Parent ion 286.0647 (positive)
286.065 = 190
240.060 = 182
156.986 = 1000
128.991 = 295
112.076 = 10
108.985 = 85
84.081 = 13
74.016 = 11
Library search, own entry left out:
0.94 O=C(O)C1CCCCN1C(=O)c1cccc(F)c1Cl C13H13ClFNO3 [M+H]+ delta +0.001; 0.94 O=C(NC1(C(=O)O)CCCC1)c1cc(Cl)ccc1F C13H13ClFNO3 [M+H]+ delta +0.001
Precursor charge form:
[M+H]+
Which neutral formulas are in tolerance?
C12H5F2N7 (-0.1 ppm), C13H13ClFNO3 (+2.2 ppm), C8H14Cl2FN5O (+5.2 ppm), C8H16ClN3O4S (+8.5 ppm), C9H17FNO4PS (-9.0 ppm); 42 CHNOPSFCl formulas within 10 ppm
Molecular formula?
C13H13ClFNO3
Major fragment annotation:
240.060 C12H12ClFNO+, 156.986 C7H3ClFO+, 128.991 C6H3ClF+, 108.985 C6H2Cl+
Propose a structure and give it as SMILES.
Fc1cc(Cl)ccc1C(=O)N1CCC(C)(C(=O)O)C1
MS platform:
Bruker timsTOF Pro 2
Which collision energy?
20/40/60 eV combined
CCS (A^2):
158.7
